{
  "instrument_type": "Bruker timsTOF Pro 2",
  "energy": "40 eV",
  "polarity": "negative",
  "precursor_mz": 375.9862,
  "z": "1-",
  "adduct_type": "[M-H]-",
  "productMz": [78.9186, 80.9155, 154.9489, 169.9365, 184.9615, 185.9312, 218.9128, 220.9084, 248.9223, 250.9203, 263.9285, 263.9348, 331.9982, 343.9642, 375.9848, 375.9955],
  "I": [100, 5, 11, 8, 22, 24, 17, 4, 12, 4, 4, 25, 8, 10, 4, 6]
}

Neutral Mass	376.9933
Formula	C13H16BrNO5S
Diagnostic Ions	78.9186 = bromide
Smiles	COc1ccc(Br)cc1S(=O)(=O)N1CCC(C(=O)O)CC1
Name	1-(5-bromo-2-methoxybenzenesulfonyl)piperidine-4-carboxylic acid
